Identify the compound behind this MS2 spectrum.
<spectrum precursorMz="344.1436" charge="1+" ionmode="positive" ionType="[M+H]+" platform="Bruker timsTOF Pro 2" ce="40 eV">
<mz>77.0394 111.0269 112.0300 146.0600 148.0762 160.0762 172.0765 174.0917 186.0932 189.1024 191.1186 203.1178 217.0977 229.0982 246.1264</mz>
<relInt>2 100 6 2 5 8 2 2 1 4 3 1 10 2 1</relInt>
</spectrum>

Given [M+H]+, one obtains M = 344.1436 - 1.0073 = 343.1363 Da.
Mass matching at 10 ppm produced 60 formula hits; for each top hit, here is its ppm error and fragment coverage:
C11H21N9S2 +0.6 ppm, 100%
C13H16F3N7O -1.5 ppm, 100%
C18H21N3O2S +2.6 ppm, 100%
C13H22ClN7S +5.0 ppm, 100%
C15H19F2N3O4 +5.7 ppm, 100%
Fragment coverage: C18H21N3O2S equals C11H21N9S2. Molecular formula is C18H21N3O2S (+2.6 ppm, RDBE 10).
Sub-formulas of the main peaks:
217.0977 C12H13N2O2+, loss of C6H9NS
189.1024 C11H13N2O+, loss of C7H9NOS
160.0762 C10H10NO+, loss of C8H12N2OS
148.0762 C9H10NO+, loss of C9H12N2OS
111.0269 C6H7S+, loss of C12H15N3O2
The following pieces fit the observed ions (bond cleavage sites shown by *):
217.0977 *C(=O)N1CC2CC(C1)c1cccc(=O)n1C2
189.1024 *N1CC2CC(C1)c1cccc(=O)n1C2
148.0762 *C1CC(*)c2cccc(=O)n2C1
111.0269 *Cc1cscc1C
Taken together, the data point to Cc1cscc1CNC(=O)N1CC2CC(C1)c1cccc(=O)n1C2 (C18H21N3O2S).
